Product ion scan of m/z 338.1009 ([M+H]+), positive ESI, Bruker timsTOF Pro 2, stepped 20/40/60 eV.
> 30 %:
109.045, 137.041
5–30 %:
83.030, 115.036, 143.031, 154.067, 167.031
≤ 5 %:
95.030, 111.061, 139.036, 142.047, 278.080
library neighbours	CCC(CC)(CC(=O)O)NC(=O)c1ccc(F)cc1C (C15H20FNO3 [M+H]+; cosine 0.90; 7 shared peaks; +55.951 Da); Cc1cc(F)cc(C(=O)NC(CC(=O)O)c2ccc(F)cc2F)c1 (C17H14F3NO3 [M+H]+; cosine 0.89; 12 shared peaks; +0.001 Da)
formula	C17H14F3NO3
diagnostic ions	109.045 = fluorobenzyl
groups	carboxylic acid, amide, benzene ring, aryl fluoride
smiles	Cc1c(F)cccc1C(=O)NC(CC(=O)O)c1ccc(F)cc1F
name	3-(2,4-difluorophenyl)-3-[(3-fluoro-2-methylphenyl)formamido]propanoic acid
